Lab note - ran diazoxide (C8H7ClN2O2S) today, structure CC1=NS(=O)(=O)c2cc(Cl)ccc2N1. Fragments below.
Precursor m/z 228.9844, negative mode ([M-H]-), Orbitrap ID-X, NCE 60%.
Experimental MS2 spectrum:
m/z 61.9703 / 6; 123.9953 / 12; 125.0033 / 79; 129.0454 / 100; 140.9982 / 64; 165.0219 / 42; 188.9653 / 10; 193.0073 / 9; 228.9833 / 19
